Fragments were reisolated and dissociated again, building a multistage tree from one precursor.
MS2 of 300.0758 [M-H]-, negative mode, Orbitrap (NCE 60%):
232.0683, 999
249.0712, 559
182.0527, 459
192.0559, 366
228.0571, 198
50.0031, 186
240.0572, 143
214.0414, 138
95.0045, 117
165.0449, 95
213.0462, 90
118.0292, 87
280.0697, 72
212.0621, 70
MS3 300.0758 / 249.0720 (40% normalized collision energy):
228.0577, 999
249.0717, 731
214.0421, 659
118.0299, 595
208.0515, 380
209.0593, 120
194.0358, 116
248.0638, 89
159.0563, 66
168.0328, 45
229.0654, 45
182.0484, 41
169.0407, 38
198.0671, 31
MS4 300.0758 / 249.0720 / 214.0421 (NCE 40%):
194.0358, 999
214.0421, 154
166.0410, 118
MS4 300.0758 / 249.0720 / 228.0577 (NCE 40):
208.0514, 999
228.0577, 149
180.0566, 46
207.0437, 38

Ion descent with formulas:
C13H10F4N3O-, minus CHF2 gives C12H9F2N3O-, minus CH4F gives C11H5FN3O-
C13H10F4N3O-, minus CHF2 gives C12H9F2N3O-, minus FH2 gives C12H7FN3O-
FORMULA	C13H11F4N3O
SMILES	Cc1nc(Nc2ccc(OC(F)F)cc2)cc(C(F)F)n1
